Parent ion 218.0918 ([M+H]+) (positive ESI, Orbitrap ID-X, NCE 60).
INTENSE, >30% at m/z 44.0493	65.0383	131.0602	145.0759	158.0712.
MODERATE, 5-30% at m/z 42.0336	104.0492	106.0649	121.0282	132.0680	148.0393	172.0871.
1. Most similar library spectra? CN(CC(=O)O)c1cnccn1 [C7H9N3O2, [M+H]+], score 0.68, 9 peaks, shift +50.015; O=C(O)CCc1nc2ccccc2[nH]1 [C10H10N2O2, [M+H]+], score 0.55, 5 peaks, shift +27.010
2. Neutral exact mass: 217.0851
3. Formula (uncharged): C11H11N3O2
4. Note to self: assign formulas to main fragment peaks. 172.0871 C10H10N3+, 158.0712 C9H8N3+, 121.0282 C7H5O2+, 104.0492 C7H6N+
5. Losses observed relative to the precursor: CH2O2 (formic acid (or H2O + CO)) to 172.0871
6. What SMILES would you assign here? Cn1cc(Nc2cccc(C(=O)O)c2)cn1
